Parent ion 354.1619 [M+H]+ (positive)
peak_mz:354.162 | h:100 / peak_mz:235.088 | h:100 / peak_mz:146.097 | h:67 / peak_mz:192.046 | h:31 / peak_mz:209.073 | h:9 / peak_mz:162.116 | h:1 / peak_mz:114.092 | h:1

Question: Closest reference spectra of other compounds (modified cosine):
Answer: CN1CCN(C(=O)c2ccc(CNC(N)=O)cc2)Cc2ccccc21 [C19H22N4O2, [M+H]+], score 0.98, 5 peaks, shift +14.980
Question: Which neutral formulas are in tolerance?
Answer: C15H23F4N3S (-0.7 ppm), C20H20FN3O2 (+1.9 ppm), C14H22F3N3O4 (-4.6 ppm), C11H23F4N3O5 (-7.8 ppm); 55 CHNOPSFCl formulas within 10 ppm
Question: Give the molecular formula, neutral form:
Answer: C20H20FN3O2
Question: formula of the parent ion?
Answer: C20H21FN3O2+
Question: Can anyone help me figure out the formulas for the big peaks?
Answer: 235.088 C12H12FN2O2+, 209.073 C10H10FN2O2+, 192.046 C10H7FNO2+
Question: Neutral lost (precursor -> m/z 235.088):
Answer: C8H9N
Question: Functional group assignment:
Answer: amide; lactam; aniline nitrogen; benzene ring; aryl fluoride
Question: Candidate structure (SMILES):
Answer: CN1CCN(C(=O)c2cc3c(cc2F)NC(=O)CC3)Cc2ccccc21
Question: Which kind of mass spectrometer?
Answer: Bruker timsTOF Pro 2
Question: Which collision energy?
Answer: 20 eV
Question: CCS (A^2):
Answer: 185.7
